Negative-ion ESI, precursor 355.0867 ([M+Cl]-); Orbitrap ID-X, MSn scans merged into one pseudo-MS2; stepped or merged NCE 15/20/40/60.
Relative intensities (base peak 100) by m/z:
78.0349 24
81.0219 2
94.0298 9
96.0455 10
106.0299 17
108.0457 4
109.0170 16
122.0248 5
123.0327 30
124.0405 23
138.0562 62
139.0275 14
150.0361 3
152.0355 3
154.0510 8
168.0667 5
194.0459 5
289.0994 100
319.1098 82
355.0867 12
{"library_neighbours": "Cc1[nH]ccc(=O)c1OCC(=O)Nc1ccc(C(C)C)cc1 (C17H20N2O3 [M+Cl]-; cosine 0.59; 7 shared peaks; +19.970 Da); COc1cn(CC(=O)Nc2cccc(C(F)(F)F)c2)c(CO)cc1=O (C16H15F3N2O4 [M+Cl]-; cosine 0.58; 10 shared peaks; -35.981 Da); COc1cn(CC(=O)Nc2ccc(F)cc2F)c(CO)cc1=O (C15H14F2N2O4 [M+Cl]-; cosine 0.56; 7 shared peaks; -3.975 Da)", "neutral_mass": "320.1172", "candidate_formulas": "C16H17FN2O4 (+0.2 ppm), C16H23ClF2S (-1.3 ppm), C10H21N6O2PS (-3.5 ppm); 30 CHNOPSFCl formulas within 5 ppm", "formula": "C16H17FN2O4", "smiles": "COc1cn(CC(=O)NCc2ccc(F)cc2)c(CO)cc1=O"}
